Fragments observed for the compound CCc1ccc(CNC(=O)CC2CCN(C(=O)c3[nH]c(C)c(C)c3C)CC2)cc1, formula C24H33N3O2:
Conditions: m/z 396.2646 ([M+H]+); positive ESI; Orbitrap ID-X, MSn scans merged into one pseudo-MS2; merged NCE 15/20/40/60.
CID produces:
Tall (> 30 %): 82.0650, 119.0854, 126.0911, 261.1960. Medium (5–30 %): 78.0463, 83.0490, 91.0541, 104.0619, 117.0698, 136.0755, 243.1855, 396.2641.
